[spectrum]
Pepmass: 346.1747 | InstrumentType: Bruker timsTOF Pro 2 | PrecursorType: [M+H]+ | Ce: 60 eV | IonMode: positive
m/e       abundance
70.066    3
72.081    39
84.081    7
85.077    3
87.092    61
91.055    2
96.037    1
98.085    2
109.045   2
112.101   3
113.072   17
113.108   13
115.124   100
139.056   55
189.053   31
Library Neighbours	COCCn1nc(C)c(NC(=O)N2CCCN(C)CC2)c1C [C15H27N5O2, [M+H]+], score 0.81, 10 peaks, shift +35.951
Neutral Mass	345.1664
Candidate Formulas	C16H22F3N3O2 (+2.9 ppm), C19H21F2N3O (+6.2 ppm), C11H29ClN5O3P (-6.5 ppm), C22H20FN3 (+9.6 ppm); 47 CHNOPSFCl formulas within 10 ppm
Formula	C16H22F3N3O2
Fragments	189.053 C9H8F3O+; 115.124 C6H15N2+; 113.072 C5H9N2O+; 87.092 C4H11N2+; 72.081 C4H10N+
Smiles	COc1ccc(C(NC(=O)N2CCCN(C)CC2)C(F)(F)F)cc1
